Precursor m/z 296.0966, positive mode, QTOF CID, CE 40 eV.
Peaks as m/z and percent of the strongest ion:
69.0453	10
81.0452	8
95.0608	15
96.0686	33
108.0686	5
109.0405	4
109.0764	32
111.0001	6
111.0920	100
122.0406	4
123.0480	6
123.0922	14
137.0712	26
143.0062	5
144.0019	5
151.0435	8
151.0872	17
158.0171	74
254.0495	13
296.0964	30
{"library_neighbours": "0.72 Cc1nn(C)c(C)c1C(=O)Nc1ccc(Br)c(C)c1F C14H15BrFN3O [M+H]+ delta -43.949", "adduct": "[M+H]+", "neutral_mass": "295.0888", "formula": "C14H15ClFN3O", "name": "N-(5-chloro-2-fluorophenyl)-2-[2-(propan-2-yl)-1H-imidazol-1-yl]acetamide", "smiles": "CC(C)c1nccn1CC(=O)Nc1cc(Cl)ccc1F"}
